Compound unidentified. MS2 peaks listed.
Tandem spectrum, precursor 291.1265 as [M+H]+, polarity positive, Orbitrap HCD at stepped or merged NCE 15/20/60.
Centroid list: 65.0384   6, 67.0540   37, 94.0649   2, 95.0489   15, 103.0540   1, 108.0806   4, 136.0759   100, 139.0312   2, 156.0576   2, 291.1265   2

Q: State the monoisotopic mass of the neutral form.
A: 290.1186
Q: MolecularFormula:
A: C16H19ClN2O
Q: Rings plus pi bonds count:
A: 8
Q: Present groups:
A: secondary amine; benzene ring; aryl chloride
Q: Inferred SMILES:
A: Cc1nc2c(o1)CCCC2NC(C)c1ccccc1Cl
